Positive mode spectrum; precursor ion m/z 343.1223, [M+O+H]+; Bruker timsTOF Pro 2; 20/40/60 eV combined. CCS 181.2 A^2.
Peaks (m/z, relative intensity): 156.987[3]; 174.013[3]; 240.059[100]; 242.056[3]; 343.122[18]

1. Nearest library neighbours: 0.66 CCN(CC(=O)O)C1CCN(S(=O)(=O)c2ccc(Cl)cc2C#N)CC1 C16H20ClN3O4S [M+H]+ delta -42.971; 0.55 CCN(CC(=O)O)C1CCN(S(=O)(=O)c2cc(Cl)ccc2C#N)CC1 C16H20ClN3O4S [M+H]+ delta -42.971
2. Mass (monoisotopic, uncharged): 326.1197
3. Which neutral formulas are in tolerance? C9H20ClFN8S (-1.0 ppm), C16H20ClFN2O2 (+1.2 ppm), C17H23FOS2 (+8.2 ppm), C13H24ClFN2O2S (-9.2 ppm); 51 CHNOPSFCl formulas within 10 ppm
4. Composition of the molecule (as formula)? C16H20ClFN2O2
5. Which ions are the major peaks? 240.059 C12H12ClFNO+, 174.013 C7H6ClFNO+
6. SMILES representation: O=C(NC1CCCC1N1CCC(O)C1)c1ccc(F)c(Cl)c1
